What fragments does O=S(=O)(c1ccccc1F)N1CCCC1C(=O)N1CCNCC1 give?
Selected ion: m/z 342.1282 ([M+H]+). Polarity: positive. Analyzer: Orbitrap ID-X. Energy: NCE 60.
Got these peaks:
S (> 30 %)	123.0354 158.9912 [C6H4FO2S+]
M (5–30 %)	93.0335 [C6H5O+] 109.0285 111.0242 113.0398 121.0397 [C6H5N2O+] 228.0494 [C10H11FNO2S+]
W (≤ 5 %)	65.0386 [C5H5+] 87.0917 [C4H11N2+] 111.0441
